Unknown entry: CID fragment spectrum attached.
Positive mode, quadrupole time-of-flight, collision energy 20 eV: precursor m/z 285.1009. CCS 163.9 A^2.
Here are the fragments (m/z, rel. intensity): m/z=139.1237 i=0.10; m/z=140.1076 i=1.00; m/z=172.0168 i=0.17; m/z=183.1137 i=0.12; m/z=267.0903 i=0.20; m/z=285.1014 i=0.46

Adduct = [M+H]+
Formula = C13H17ClN2O3
Smiles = c1(Cl)ccc(C(=O)NCCN2CCCCCC2=O)o1
Name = 5-chloro-N-[2-(2-oxoazepan-1-yl)ethyl]furan-2-carboxamide
